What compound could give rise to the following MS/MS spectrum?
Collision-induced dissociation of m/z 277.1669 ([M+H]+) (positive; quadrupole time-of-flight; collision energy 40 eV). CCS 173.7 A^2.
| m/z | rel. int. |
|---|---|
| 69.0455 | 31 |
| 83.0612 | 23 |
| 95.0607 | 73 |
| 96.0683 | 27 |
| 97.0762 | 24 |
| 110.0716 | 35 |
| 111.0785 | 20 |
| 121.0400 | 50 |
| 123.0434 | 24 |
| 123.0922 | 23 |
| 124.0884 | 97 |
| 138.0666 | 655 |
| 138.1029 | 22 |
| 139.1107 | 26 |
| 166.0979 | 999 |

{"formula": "C14H20N4O2", "smiles": "CCn1nc(C)c(NC(=O)c2cc(C(C)C)on2)c1C"}
